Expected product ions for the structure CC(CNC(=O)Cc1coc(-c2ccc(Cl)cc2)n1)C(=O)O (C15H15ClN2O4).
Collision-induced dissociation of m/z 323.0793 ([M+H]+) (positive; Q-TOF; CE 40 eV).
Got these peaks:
83.0137 3 C4H3O2+
86.0614 3 C4H8NO+
102.0473 5
111.0006 3 C6H4Cl+
137.0159 100
138.9953 22
164.0272 34 C9H7ClN+
192.0219 28 C10H7ClNO+
220.0170 92 C11H7ClNO2+
CCS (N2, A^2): 177.1
